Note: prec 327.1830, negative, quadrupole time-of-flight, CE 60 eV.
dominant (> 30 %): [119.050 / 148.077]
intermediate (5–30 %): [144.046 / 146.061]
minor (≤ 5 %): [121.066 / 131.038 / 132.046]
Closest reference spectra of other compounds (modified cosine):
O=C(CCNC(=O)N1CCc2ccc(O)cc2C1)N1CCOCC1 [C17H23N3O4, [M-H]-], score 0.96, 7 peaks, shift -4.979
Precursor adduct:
[M-H]-
Determine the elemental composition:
C18H24N4O2
Canonical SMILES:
Cc1nn(C)c(C)c1CCNC(=O)N1CCc2ccc(O)cc2C1
What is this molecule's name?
7-hydroxy-N-[2-(1,3,5-trimethyl-1H-pyrazol-4-yl)ethyl]-1,2,3,4-tetrahydroisoquinoline-2-carboxamide
